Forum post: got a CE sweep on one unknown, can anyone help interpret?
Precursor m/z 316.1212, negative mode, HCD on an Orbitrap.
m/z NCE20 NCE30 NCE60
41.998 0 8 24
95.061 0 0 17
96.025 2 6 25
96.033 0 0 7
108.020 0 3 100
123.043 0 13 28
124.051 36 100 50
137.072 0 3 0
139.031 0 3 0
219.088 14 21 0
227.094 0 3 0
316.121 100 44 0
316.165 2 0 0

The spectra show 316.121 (C15H15FN5O2-) as the strongest signal at low energy, with 108.020 (C4H2N3O-) taking its place at high energy.
Q: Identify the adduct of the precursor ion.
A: [M-H]-
Q: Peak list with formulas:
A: 219.088 C10H11N4O2-, 124.051 C5H6N3O-, 123.043 C5H5N3O-, 108.020 C4H2N3O-, 96.025 C5H3FN-, 95.061 C5H7N2-, 41.998 CNO-
Q: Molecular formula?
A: C15H16FN5O2
Q: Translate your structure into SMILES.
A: C(C)(=O)Nc1cnn(C2CCN(C(=O)c3ccncc3F)C2)c1
Q: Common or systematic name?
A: N-{1-[1-(3-fluoropyridine-4-carbonyl)pyrrolidin-3-yl]-1H-pyrazol-4-yl}acetamide
